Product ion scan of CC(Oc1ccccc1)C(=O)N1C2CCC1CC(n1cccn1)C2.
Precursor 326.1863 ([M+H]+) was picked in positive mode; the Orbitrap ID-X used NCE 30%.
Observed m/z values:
mz 93.0692 | y 4
mz 110.0957 | y 100
mz 121.0641 | y 27
mz 178.1335 | y 4 | annotation C10H16N3+
mz 204.1493 | y 2 | annotation C12H18N3+
mz 230.1539 | y 4 | annotation C15H20NO+
mz 258.1489 | y 13 | annotation C16H20NO2+
mz 326.1868 | y 8 | annotation C19H24N3O2+
